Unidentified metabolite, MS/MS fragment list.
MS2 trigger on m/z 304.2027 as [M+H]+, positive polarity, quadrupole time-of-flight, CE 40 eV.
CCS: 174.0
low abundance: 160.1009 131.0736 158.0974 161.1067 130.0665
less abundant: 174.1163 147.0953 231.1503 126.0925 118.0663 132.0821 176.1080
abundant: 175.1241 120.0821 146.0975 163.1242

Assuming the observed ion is [M+H]+, M is 304.2027 - 1.0073 = 303.1954 Da.
Filtering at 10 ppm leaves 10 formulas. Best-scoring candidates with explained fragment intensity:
C17H25N3O2 +2.5 ppm, 95%
C15H30NO3P -3.0 ppm, 33%
C10H22FN9O +7.5 ppm, 81%
C12H23F2N7 -9.5 ppm, 37%
Fragment-based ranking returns C17H25N3O2; error = +2.5 ppm, RDBE = 7.
With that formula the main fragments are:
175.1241 C11H15N2+, loss of C6H11NO2
174.1163 C11H14N2+, loss of C6H12NO2
163.1242 C10H15N2+, loss of C7H11NO2
146.0975 C10H12N+, loss of C7H14N2O2
120.0821 C8H10N+, loss of C9H16N2O2
These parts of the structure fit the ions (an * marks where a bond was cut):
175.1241 *Cc1ccccc1N1CCN(*)CC1
174.1163 *Cc1ccccc1N1CCN(*)CC1
163.1242 *c1ccccc1N1CCN(*)CC1
The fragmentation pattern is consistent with CCC(=O)NCc1ccccc1N1CCN(C(=O)CC)CC1, formula C17H25N3O2.
